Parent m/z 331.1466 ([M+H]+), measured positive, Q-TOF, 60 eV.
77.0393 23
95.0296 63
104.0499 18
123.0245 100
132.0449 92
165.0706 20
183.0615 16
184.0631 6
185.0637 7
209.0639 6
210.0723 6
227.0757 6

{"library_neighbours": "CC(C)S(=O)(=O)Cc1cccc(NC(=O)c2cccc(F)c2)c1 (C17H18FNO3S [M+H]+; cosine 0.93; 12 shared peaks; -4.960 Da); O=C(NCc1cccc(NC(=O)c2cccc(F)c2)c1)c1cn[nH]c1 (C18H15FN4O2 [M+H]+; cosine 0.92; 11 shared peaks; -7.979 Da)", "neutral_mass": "330.1380", "formula": "C18H19FN2O3", "precursor_ion": "C18H20FN2O3+", "fragments": "132.0449 C8H6NO+, 123.0245 C7H4FO+, 95.0296 C6H4F+", "rdbe": "10", "smiles": "CC(C)(O)C(=O)NCc1cccc(NC(=O)c2cccc(F)c2)c1", "name": "3-fluoro-N-{3-[(2-hydroxy-2-methylpropanamido)methyl]phenyl}benzamide"}
